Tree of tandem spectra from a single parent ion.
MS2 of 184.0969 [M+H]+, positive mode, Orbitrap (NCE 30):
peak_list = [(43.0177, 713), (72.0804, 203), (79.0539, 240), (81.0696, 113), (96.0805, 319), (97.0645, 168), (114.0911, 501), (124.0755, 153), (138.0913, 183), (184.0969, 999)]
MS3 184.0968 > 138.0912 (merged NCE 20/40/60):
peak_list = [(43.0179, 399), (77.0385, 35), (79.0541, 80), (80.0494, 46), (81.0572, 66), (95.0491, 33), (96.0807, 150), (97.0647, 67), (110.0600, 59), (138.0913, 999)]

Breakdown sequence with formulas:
C9H14NO3+ -(CH2O2)-> C8H12NO+
Formula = C9H13NO3
Smiles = CCC(C(=O)O)c1c(C)noc1C
